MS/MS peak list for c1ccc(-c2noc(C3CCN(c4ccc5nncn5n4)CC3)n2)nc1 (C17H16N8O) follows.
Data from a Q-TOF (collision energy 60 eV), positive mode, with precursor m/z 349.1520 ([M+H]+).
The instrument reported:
mz,intensity,formula
78.0352,50,C5H4N+
79.0306,4,C4H3N2+
79.0426,6,C5H5N+
82.0663,8,C5H8N+
92.0505,6,
93.0458,4,C5H5N2+
94.0408,9,
118.0530,4,C7H6N2+
119.0357,4,C5H3N4+
119.0621,3,C7H7N2+
120.0567,53,C6H6N3+
121.0521,48,C5H5N4+
136.0621,5,C5H6N5+
146.0470,23,C6H4N5+
147.0933,3,
148.0628,100,C6H6N5+
156.0564,3,C9H6N3+
160.0619,4,C7H6N5+
174.0781,23,C8H8N5+
202.1101,15,C10H12N5+
CCS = 172.5
